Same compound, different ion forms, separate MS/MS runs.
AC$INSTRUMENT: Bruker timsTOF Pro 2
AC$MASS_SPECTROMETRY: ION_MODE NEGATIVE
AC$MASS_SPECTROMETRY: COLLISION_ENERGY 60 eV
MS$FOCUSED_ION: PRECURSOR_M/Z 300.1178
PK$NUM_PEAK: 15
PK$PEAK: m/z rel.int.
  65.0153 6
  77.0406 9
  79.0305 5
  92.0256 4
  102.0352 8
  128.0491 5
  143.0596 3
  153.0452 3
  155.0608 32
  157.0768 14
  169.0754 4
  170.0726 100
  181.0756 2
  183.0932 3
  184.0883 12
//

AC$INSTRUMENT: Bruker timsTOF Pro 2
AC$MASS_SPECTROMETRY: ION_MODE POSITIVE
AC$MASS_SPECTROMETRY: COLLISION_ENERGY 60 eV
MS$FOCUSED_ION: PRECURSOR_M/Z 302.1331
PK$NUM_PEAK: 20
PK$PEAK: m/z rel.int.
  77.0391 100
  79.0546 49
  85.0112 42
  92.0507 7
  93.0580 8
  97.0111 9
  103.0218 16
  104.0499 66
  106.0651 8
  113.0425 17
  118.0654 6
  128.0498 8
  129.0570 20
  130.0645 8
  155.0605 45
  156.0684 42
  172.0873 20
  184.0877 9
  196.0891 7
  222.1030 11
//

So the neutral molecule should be 301.1251 from 300.1178 as [M-H]-; 301.1258 from 302.1331 as [M+H]+.
FORMULA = C16H19N3OS
FRAGMENTS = from the [M+H]+ precursor, 156.0684 C10H8N2+, 155.0605 C10H7N2+, 85.0112 C4H5S+, 79.0546 C6H7+, 77.0391 C6H5+
SMILES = N(CC1(O)CCSCC1)c1ccnc(-c2ccccc2)n1
